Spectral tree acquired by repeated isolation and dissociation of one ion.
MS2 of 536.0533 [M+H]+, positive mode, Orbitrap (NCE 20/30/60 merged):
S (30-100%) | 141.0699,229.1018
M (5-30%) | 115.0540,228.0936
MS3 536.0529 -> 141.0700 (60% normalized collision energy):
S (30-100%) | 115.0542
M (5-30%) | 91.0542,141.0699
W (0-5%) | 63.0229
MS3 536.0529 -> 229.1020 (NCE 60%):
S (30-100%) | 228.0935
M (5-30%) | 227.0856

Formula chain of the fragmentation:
C27H23BrNO4S+ -(C16H14BrNO4S)-> C11H9+
formula	C27H22BrNO4S
smiles	COc1ccc(Br)cc1S(=O)(=O)NC(=O)C=Cc1ccccc1Cc1ccc2ccccc2c1
